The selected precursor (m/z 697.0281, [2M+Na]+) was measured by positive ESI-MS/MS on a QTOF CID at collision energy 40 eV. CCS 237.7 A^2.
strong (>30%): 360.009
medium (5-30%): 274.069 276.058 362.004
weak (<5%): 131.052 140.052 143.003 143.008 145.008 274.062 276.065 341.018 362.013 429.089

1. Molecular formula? C12H13ClFNO5S
2. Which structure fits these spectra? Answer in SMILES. C1(C(=O)O)COCCN1S(=O)(=O)Cc1c(F)cccc1Cl
